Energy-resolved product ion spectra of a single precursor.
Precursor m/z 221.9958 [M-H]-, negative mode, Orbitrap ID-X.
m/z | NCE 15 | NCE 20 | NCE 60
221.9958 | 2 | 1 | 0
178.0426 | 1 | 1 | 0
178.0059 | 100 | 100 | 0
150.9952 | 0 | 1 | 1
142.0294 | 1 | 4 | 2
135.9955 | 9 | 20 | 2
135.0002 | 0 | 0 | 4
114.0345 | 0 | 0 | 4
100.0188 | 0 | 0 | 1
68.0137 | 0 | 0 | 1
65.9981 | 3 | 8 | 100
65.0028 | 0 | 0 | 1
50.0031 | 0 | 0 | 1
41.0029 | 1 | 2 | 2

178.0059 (C9H5ClNO-) dominates at low energy and 65.9981 (C3NO-) at high energy.
{"fragments": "178.0059 C9H5ClNO-, 65.9981 C3NO-", "formula": "C10H6ClNO3", "smiles": "c1(Cl)ccc(-c2oncc2C(=O)O)cc1"}
